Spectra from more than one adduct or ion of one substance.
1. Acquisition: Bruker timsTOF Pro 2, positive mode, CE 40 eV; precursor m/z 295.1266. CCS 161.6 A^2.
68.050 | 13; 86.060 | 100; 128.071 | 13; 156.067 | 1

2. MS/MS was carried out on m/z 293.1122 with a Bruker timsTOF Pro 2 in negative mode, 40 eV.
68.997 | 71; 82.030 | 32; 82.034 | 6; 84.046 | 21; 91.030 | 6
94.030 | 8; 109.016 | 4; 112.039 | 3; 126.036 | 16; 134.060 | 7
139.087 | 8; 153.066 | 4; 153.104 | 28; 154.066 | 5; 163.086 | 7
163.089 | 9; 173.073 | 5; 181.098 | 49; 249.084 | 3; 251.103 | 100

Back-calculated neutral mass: 294.1193 from 295.1266 as [M+H]+, 294.1195 from 293.1122 as [M-H]-.
Question: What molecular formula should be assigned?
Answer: C12H17F3N2O3
Question: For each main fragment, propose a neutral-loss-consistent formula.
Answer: from the [M+H]+ precursor, 128.071 C6H10NO2+; 86.060 C4H8NO+; 68.050 C4H6N+
Question: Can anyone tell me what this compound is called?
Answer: (2R,4S)-1-acetyl-N-(1-cyclopropyl-2,2,2-trifluoroethyl)-4-hydroxypyrrolidine-2-carboxamide
Question: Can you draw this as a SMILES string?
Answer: O=C(C)N1CC(O)CC1C(=O)NC(C1CC1)C(F)(F)F
